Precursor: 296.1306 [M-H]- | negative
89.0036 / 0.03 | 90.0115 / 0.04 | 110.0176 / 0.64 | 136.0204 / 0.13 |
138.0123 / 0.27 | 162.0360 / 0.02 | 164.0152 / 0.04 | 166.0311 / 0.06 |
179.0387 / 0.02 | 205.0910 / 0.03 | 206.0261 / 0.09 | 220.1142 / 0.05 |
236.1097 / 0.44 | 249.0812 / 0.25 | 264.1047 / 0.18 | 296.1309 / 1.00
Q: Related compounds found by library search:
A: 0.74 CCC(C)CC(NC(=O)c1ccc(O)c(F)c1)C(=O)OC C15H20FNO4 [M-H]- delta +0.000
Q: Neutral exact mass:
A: 297.1376
Q: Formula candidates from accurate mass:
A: C15H20FNO4 (+0.8 ppm), C8H20FN7O2S (-1.5 ppm), C12H20N5O2P (+8.1 ppm), C13H19F4NO2 (+9.0 ppm), C13H28ClNS2 (+9.1 ppm); 26 CHNOPSFCl formulas within 10 ppm
Q: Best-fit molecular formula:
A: C15H20FNO4
Q: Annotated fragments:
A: 264.1047 C14H15FNO3-, 249.0812 C13H12FNO3-, 236.1097 C13H15FNO2-, 206.0261 C10H5FNO3-, 166.0311 C8H5FNO2-, 138.0123 C7H3FO2-, 136.0204 C7H3FNO-, 110.0176 C6H3FO-
Q: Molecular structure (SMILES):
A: COC(=O)C(CC(C)C)N(C)C(=O)c1ccc(O)c(F)c1
Q: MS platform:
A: Bruker timsTOF Pro 2
Q: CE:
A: 20/40/60 eV combined
Q: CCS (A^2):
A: 174.4
